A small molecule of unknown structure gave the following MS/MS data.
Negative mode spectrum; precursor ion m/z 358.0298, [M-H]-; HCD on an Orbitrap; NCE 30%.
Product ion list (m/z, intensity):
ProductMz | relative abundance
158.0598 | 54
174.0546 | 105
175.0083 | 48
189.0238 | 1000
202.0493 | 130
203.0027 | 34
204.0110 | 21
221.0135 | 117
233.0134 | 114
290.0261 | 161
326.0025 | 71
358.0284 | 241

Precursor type [M-H]-; M(neutral) = 358.0298 + 1.0073 = 359.0371 Da.
Formula: C18H14ClNO3S, -3.4 ppm, RDBE 12 (one of 64 candidates at 5 ppm).
Main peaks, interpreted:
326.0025 C17H9ClNO2S-, loss of methanol (CH4O)
290.0261 C17H8NO2S-, loss of CH5ClO
203.0027 C10H5NO2S-, loss of C8H8ClO
202.0493 C11H8NO3-, loss of C7H5ClS
174.0546 C10H8NO2-, loss of C8H5ClOS
158.0598 C10H8NO-, loss of C8H5ClO2S
Fragment-to-structure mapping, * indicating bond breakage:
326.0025 *C(=O)C1C(=O)c2ccccc2N=C1SCc1ccccc1Cl
290.0261 *C(=O)C1C(=O)c2ccccc2N=C1SCc1ccccc1*
203.0027 *SC1=Nc2ccccc2C(=O)C1C(*)=O
202.0493 *C1=Nc2ccccc2C(=O)C1C(=O)OC
Output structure COC(=O)C1C(=O)c2ccccc2N=C1SCc1ccccc1Cl, formula C18H14ClNO3S.
